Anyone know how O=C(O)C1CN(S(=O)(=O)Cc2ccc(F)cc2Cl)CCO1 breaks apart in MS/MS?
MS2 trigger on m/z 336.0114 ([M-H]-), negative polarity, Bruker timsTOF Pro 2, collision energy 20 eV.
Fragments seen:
STRONG, 30-100% at m/z 336.011 130.050 292.021.
MEDIUM, 5-30% at m/z 247.995 256.054.
CCS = 174.2
